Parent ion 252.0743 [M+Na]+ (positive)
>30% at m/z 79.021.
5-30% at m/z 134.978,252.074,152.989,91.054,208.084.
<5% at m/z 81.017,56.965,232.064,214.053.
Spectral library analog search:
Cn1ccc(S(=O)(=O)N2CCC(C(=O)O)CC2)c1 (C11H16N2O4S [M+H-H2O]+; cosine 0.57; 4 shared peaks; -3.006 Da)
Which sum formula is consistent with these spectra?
C12H11N3O2
Top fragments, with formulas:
208.084 C11H11N3Na+
Which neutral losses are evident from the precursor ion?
CO2 (carbon dioxide) to 208.084
Calc. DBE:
9
What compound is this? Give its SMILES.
O=C(O)c1nnn(-c2ccccc2)c1C1CC1
Which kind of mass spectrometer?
Orbitrap ID-X
Energy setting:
NCE 20
